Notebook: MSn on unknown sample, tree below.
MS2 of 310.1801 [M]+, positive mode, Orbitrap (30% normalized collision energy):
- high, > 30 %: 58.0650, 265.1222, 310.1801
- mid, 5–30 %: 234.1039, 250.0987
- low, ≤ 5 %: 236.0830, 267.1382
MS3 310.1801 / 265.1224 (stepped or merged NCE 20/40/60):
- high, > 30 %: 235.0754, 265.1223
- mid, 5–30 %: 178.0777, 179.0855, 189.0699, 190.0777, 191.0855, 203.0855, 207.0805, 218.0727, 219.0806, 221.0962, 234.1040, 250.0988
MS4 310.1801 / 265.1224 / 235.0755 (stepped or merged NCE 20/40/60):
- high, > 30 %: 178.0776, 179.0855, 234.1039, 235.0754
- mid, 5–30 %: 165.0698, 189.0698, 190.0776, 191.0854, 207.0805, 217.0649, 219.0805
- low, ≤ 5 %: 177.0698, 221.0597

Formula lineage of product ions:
C20H24NO2+, minus C2H7N gives C18H17O2+, minus C2H6 gives C16H11O2+
FORMULA	C20H24NO2+
NAME	N-Methylnuciferine
SMILES	COc1cc2c3c(c1OC)-c1ccccc1CC3[N+](C)(C)CC2
